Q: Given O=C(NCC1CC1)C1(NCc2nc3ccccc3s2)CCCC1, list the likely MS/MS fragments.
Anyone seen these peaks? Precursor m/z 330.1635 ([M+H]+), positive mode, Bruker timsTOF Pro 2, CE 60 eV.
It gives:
82.066:0.031 C5H8N+
84.082:0.154 C5H10N+
96.082:0.069 C6H10N+
104.050:0.098 C7H6N+
108.004:0.026
109.012:0.041
121.011:0.039
136.022:0.420 C7H6NS+
148.022:1.000 C8H6NS+
163.033:0.041 C8H7N2S+
164.040:0.040 C8H8N2S+
